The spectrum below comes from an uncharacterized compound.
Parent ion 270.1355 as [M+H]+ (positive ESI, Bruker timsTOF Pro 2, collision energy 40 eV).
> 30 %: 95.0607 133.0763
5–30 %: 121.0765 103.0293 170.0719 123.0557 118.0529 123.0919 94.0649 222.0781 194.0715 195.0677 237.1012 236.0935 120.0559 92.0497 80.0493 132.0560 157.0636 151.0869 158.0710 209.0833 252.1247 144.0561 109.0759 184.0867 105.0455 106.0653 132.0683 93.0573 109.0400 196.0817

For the [M+H]+ case the neutral comes to 270.1355 - 1.0073 = 269.1282 Da.
Candidates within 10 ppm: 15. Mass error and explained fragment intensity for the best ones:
C14H15N5O +2.1 ppm, 94%
C11H16FN5O2 -2.2 ppm, 79%
C12H20N3O2P -4.1 ppm, 75%
C13H20ClN3O -4.7 ppm, 68%
C9H15F4N5 +6.9 ppm, 55%
Best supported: C14H15N5O, mass error +2.1 ppm, RDBE 10.
Taking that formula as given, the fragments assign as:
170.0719 C10H8N3+, loss of C4H8N2O
133.0763 C8H9N2+, loss of C6H7N3O
123.0557 C6H7N2O+, loss of C8H9N3
121.0765 C7H9N2+, loss of C7H7N3O
118.0529 C7H6N2+, loss of C7H10N3O
103.0293 C6H3N2+, loss of C8H13N3O
95.0607 C5H7N2+, loss of C9H9N3O
Bond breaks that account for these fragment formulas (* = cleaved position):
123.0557 *COC(*)c1cnn(C)c1
103.0293 *c1cc(C#N)ccn1
95.0607 *C(*)c1cnn(C)c1
All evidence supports C14H15N5O with the connectivity C1(c2cnn(C)c2)OCCC1Nc1cc(C#N)ccn1.
